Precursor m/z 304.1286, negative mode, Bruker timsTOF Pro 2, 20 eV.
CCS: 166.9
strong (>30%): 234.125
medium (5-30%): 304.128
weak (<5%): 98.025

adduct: [M-H]-
neutral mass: 305.1351
candidate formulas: C13H18F3N3O2 (+2.5 ppm), C15H19N3O4 (-5.5 ppm), C10H19N5O6 (+7.7 ppm); 26 CHNOPSFCl formulas within 10 ppm
formula: C13H18F3N3O2
precursor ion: C13H17F3N3O2-
fragments: 234.125 C12H16N3O2-, 98.025 C4H4NO2-
smiles: Cc1ncc(C(=O)NCC(C)(O)C(F)(F)F)c(C(C)C)n1
